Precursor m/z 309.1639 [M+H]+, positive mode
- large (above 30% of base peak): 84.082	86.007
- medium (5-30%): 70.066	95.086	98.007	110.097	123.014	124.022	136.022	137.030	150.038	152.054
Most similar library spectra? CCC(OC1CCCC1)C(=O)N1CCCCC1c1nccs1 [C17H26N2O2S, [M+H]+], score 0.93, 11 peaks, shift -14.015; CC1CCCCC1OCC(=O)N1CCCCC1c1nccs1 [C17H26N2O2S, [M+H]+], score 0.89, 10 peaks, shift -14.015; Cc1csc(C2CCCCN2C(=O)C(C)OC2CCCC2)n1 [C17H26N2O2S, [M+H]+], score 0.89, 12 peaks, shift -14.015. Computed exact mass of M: 308.1558. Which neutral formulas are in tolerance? C13H25FN2O3S (-1.2 ppm), C16H24N2O2S (+2.5 ppm), C14H26FO4P (+4.4 ppm); 27 CHNOPSFCl formulas within 10 ppm. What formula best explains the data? C16H24N2O2S. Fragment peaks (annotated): 152.054 C8H10NS+; 137.030 C7H7NS+; 124.022 C6H6NS+; 123.014 C6H5NS+; 110.097 C7H12N+; 98.007 C4H4NS+; 86.007 C3H4NS+; 84.082 C5H10N+. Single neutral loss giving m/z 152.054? C8H15NO2. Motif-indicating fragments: 84.082 = tetrahydropyridinium (piperidine type). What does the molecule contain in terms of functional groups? amide, piperidine, thiazole. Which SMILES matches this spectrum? CC(OC1CCCC1)C(=O)N1CCCCC1c1nccs1. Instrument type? Bruker timsTOF Pro 2. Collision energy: 60 eV. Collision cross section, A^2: 171.3.
